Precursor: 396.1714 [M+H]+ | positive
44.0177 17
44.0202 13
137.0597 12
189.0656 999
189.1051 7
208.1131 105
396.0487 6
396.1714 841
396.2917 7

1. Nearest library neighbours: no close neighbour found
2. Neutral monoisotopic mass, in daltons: 395.1645
3. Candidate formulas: C22H22FN3O3 (-1.0 ppm), C25H21N3O2 (+1.9 ppm), C17H25N5O4S (+3.5 ppm), C20H22ClN7 (+4.1 ppm); 48 CHNOPSFCl formulas within 5 ppm
4. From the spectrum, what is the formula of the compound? C22H22FN3O3
5. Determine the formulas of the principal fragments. 208.1131 C12H15FNO+, 189.0656 C10H9N2O2+
6. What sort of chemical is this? Carbonyl compounds
7. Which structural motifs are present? ketone, tertiary amine, benzene ring, piperidine, pyrimidine, aryl fluoride
8. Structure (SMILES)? O=C(c1ccc(F)cc1)C1CCN(CCn2c(=O)[nH]c3ccccc3c2=O)CC1
9. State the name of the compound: Ketanserin
10. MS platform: Orbitrap ID-X
11. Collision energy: NCE 20%
